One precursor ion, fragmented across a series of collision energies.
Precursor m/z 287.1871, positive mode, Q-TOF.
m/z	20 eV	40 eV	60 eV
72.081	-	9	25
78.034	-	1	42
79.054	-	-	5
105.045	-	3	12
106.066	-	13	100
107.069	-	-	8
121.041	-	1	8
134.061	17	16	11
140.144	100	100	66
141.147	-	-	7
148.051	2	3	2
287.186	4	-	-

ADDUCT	[M+H]+
FRAGMENTS	140.144 C9H18N+, 78.034 C5H4N+, 72.081 C4H10N+
FORMULA	C16H22N4O
SMILES	CCC1CCCN(C(C)c2nc(-c3ccncc3)no2)C1
